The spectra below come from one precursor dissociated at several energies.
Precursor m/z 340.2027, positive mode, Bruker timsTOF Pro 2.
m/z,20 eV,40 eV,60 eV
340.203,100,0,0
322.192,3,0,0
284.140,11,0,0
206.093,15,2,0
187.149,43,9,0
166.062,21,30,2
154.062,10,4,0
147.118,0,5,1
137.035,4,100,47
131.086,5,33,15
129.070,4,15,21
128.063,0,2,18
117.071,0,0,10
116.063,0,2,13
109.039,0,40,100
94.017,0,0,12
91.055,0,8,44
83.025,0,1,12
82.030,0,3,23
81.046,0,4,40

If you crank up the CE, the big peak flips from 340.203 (C20H26N3O2+) to 109.039 (C5H5N2O+).
Q: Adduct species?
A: [M+H]+
Q: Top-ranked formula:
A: C20H25N3O2
Q: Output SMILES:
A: COc1ccc(C(=O)N2CCCC2c2ccc(C(C)(C)C)cc2)nn1
